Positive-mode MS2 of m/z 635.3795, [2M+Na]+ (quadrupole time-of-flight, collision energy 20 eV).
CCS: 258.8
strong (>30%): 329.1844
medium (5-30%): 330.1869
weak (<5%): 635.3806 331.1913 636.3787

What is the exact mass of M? 306.1943. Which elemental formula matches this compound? C17H26N2O3. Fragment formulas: 329.1844 C17H26N2NaO3+.
